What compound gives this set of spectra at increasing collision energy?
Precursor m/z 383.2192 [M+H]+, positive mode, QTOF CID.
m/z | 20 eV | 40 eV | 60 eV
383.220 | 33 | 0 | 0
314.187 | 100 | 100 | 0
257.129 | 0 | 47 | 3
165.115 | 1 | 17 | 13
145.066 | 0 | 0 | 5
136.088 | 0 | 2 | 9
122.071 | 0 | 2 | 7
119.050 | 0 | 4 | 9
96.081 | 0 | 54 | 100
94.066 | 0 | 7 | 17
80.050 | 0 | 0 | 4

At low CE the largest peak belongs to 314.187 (C18H24N3O2+); by high CE, 96.081 (C6H10N+) is largest.
{"formula": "C20H26N6O2", "smiles": "O=C(CN1CCCCC1c1nc[nH]n1)NCc1cccc(C(=O)NC2CC2)c1", "name": "N-cyclopropyl-3-({2-[2-(1H-1,2,4-triazol-3-yl)piperidin-1-yl]acetamido}methyl)benzamide"}
